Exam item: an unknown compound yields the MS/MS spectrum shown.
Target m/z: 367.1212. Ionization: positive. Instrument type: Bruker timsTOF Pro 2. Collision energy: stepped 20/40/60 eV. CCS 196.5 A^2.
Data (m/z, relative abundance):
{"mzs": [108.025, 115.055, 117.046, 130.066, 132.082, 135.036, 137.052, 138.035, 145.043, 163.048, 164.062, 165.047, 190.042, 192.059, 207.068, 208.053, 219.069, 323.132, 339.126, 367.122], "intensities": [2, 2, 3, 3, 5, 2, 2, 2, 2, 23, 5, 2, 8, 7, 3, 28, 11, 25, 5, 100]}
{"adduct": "[M+H]+", "neutral_losses": "CO2 (carbon dioxide) to 323.132", "formula": "C19H15FN4O3", "smiles": "O=C(O)C1Cc2ccccc2CN1C(=O)c1ccc(-n2cncn2)c(F)c1", "name": "2-[3-fluoro-4-(1H-1,2,4-triazol-1-yl)benzoyl]-1,2,3,4-tetrahydroisoquinoline-3-carboxylic acid"}
